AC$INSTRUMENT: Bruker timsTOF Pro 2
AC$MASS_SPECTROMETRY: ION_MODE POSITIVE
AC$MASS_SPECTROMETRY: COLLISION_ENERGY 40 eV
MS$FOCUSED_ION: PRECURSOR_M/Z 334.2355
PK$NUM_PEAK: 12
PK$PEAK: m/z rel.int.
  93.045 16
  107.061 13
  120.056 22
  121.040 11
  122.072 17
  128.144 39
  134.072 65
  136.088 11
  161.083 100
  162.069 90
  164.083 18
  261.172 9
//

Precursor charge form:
[M+H]+
Candidate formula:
C16H27N7O
Which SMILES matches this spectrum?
Cc1c(C(=O)NC(CC(C)C)CN(C)C)nnn1-c1ccn(C)n1
